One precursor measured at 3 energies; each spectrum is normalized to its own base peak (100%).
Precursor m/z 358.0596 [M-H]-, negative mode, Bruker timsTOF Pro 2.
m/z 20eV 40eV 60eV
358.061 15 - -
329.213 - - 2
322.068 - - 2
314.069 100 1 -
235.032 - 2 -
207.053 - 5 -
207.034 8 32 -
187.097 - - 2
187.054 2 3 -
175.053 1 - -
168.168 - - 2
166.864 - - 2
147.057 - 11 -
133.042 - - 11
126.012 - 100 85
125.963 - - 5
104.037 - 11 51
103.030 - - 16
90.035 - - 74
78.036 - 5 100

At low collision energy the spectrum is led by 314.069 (C16H13ClN3O2-); at high energy, 78.036 (C5H4N-) takes over.
FORMULA: C17H14ClN3O4
SMILES: O=C(NC1CCN(c2ccccc2Cl)C1=O)c1ccc(C(=O)O)nc1
NAME: 5-{[1-(2-chlorophenyl)-2-oxopyrrolidin-3-yl]carbamoyl}pyridine-2-carboxylic acid
